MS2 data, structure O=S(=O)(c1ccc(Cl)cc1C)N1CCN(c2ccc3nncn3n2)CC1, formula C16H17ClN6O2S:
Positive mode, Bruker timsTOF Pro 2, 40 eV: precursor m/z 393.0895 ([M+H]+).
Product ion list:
83.061: 7
84.069: 15
121.051: 32
122.072: 9
135.080: 17
148.062: 10
148.075: 8
149.070: 15
150.091: 9
162.078: 33
174.078: 10
175.081: 46
176.094: 100
203.105: 53
265.048: 9
393.091: 81
